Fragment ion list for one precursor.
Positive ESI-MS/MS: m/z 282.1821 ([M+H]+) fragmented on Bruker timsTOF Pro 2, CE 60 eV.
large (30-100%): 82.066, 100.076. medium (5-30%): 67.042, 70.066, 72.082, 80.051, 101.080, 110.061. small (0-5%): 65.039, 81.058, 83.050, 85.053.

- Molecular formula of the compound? C14H23N3O3
- Tentative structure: C1(C)OCCNC1C(=O)NCc1c(CC)noc1CC
